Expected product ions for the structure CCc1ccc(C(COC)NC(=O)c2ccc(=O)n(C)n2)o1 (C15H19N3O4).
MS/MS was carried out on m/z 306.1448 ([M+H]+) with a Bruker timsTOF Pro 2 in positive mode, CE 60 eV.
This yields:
# +++ (over 30%)
154.0623 [C6H8N3O2+],111.0559 [C5H7N2O+],93.0450 [C5H5N2+],91.0542 [C7H7+],80.0135 [C4H2NO+],77.0391 [C6H5+]
# ++ (5 to 30%)
121.0644 [C8H9O+],109.0649 [C7H9O+],109.0389 [C5H5N2O+],108.0574 [C5H6N3+],95.0121,94.0283 [C5H4NO+],85.0288 [C4H5O2+],84.0459 [C4H6NO+],82.0294 [C4H4NO+],70.0284 [C3H4NO+]
CCS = 182.3
